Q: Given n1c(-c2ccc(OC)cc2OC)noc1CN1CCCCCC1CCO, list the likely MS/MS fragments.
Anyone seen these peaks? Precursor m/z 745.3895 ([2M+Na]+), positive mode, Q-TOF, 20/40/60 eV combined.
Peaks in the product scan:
384.1896 100
156.1386 13
201.0631 9
112.1130 5
206.1173 2
Collision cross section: 259.0
